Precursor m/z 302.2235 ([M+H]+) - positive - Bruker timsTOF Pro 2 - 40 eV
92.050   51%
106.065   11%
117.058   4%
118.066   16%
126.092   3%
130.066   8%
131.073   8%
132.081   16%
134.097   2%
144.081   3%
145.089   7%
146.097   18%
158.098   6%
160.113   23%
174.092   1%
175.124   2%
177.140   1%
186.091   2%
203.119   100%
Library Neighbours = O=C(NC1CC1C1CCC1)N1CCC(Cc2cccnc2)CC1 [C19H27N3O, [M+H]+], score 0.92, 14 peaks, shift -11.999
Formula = C18H27N3O
Name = N-cyclopentyl-N-methyl-4-[(pyridin-3-yl)methyl]piperidine-1-carboxamide
Smiles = CN(C(=O)N1CCC(Cc2cccnc2)CC1)C1CCCC1
